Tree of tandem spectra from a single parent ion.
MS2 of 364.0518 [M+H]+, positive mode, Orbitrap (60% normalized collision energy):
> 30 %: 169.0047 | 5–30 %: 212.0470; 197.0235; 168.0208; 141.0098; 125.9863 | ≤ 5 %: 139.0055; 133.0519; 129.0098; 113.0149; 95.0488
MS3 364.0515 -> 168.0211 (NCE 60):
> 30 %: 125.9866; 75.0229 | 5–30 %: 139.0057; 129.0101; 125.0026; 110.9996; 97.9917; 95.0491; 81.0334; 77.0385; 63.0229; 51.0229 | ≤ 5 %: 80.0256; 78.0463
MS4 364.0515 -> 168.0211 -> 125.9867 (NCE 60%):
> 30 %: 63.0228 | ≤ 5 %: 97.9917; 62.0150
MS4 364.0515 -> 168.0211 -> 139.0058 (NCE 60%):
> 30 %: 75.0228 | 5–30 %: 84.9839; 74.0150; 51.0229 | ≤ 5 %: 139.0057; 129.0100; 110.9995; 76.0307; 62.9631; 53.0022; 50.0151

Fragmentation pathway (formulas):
C16H15ClN3O3S+ -(C8H8N2O2S)-> C8H7ClNO+ -(C2H4N)-> C6H3ClO+
Question: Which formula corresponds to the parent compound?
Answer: C16H14ClN3O3S
Question: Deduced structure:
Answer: COc1cc(Cl)ccc1C(=O)NCCn1cnc2ccsc2c1=O
